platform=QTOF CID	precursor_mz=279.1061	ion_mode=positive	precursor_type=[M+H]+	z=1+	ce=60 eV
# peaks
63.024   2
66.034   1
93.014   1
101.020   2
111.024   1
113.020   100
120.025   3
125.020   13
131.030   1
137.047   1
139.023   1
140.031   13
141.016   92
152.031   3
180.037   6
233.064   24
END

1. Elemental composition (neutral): C13H12F2N4O
2. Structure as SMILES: O=C(Nc1n[nH]c(C2CCC2)n1)c1cc(F)ccc1F
